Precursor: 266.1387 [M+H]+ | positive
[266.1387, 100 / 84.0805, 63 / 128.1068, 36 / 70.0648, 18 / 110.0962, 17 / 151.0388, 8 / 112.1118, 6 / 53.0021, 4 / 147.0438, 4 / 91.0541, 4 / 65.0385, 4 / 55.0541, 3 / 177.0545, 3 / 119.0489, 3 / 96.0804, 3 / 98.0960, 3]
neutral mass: 265.1314
candidate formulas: C14H19NO4 (+0.1 ppm), C12H21F2NOS (+0.9 ppm), C7H19N7O2S (-2.5 ppm), C9H20ClN5O2 (+3.3 ppm), C15H15N5 (-5.0 ppm); 8 CHNOPSFCl formulas within 5 ppm
formula: C14H19NO4
fragments: 151.0388 C8H7O3+; 128.1068 C7H14NO+; 110.0962 C7H12N+; 84.0805 C5H10N+; 70.0648 C4H8N+
diagnostic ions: 70.0648 = pyrrolinium (proline/pyrrolidine immonium)
smiles: OC(COc1ccc2c(c1)OCO2)CN1CCCC1
instrument: Orbitrap ID-X, MSn scans merged into one pseudo-MS2
collision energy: merged NCE 20/40/45/60
